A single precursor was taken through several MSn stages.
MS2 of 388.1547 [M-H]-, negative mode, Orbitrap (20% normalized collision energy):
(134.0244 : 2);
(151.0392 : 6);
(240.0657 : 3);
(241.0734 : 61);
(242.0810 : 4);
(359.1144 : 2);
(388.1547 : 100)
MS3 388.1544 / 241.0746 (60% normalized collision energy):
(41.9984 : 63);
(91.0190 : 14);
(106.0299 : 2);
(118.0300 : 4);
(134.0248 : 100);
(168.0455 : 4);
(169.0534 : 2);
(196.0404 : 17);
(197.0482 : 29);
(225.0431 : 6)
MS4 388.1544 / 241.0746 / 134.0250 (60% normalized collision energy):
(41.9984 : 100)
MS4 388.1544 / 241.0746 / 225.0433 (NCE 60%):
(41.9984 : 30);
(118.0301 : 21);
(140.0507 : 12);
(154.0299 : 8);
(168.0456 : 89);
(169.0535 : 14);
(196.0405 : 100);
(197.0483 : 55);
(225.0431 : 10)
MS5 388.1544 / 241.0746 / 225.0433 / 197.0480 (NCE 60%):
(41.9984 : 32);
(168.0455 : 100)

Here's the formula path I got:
C24H22NO4-, minus C10H11O gives C14H11NO3-, minus C7H7O gives C7H4NO2-
C24H22NO4-, minus C10H11O gives C14H11NO3-, minus CH4 gives C13H7NO3-, minus CO gives C12H7NO2-
What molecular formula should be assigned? C24H23NO4
Structure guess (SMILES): CCC(Oc1cccc(NC(=O)c2cccc(OC)c2)c1)C(=O)c1ccccc1
